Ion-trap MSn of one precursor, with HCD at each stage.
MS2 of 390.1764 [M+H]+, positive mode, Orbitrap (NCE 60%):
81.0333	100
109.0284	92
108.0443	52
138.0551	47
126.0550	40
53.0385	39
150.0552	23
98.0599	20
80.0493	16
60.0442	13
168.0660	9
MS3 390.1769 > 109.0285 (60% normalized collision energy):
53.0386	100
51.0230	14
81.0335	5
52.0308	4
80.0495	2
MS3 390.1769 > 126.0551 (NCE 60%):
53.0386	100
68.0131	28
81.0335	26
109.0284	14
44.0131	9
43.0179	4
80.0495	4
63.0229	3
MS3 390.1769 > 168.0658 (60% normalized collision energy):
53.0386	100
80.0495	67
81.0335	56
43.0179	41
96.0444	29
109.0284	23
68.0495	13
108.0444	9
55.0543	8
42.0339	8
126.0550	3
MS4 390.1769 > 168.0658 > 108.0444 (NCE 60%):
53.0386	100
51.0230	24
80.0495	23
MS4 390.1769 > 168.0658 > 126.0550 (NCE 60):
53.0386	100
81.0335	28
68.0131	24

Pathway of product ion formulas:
C17H28NO9+ -(C11H23NO7)-> C6H5O2+
C17H28NO9+ -(C11H20O7)-> C6H8NO2+
C17H28NO9+ -(C9H18O6)-> C8H10NO3+ -(C2H4O2)-> C6H6NO+
C17H28NO9+ -(C9H18O6)-> C8H10NO3+ -(C2H2O)-> C6H8NO2+
1. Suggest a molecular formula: C17H27NO9
2. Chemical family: Organic oxygen compounds > Organooxygen compounds > Carbohydrates and carbohydrate conjugates
3. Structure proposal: CC(=O)NC1C(OC(C)C)OC(COC(C)=O)C(OC(C)=O)C1OC(C)=O
